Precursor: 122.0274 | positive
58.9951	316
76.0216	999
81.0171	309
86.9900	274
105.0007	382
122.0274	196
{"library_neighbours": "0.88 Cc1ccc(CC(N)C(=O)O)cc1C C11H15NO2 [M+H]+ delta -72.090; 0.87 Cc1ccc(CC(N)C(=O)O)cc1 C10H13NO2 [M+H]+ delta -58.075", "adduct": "[M+H]+", "formula": "C3H7NO2S", "fragments": "105.0007 C3H5O2S+, 86.9900 C3H3OS+, 76.0216 C2H6NS+, 58.9951 C2H3S+", "rdbe": "1", "class": "Amino acids, peptides, and analogues", "smiles": "NC(CS)C(=O)O", "name": "L-cysteine", "reported_from": "Homo sapiens, Escherichia coli and others", "instrument": "Orbitrap ID-X", "collision_energy": "15% (normalized)"}
